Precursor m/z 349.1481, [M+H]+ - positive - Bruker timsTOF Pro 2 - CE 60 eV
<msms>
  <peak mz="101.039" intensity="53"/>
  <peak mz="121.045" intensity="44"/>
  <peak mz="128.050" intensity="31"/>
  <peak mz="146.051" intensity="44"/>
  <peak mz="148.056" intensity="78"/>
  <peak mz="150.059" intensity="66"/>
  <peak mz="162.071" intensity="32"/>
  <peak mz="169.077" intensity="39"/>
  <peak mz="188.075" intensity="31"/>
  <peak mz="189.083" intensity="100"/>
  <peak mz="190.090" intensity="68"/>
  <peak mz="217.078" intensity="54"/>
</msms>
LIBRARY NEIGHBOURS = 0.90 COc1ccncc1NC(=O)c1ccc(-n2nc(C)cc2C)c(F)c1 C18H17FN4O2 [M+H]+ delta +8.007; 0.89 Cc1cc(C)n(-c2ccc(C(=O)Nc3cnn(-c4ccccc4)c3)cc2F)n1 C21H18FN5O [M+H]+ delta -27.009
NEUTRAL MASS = 348.1398
CANDIDATE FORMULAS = C17H18F2N4O2 (+3.0 ppm), C12H18F6N4O (+6.7 ppm), C9H26ClN6O4P (-9.6 ppm); 71 CHNOPSFCl formulas within 10 ppm
FORMULA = C17H18F2N4O2
PRECURSOR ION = C17H19F2N4O2+
SMILES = Cc1cc(C)n(-c2ccc(C(=O)N3CC(F)CC3C(N)=O)cc2F)n1
